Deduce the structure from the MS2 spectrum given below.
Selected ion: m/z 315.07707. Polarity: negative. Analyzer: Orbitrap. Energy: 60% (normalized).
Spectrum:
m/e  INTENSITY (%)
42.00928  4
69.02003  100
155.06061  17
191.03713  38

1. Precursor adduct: [M-H]-
2. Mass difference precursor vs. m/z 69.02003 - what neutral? C13H11ClN2O
3. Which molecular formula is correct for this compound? C14H13ClN6O
4. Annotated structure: c1(NC(=O)CCn2cnnn2)cc(-n2cccc2)ccc1Cl
